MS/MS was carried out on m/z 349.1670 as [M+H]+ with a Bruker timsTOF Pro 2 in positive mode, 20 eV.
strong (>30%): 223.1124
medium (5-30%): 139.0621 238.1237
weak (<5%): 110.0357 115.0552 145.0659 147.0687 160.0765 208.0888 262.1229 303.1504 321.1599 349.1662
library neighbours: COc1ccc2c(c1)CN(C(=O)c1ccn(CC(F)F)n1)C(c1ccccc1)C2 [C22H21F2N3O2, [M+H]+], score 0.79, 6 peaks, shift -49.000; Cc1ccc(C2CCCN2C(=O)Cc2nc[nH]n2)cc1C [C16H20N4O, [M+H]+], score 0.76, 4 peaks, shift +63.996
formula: C20H20N4O2
smiles: COc1ccc2c(c1)CN(C(=O)c1n[nH]nc1C)C(c1ccccc1)C2
name: 7-methoxy-2-(5-methyl-2H-1,2,3-triazole-4-carbonyl)-3-phenyl-1,2,3,4-tetrahydroisoquinoline
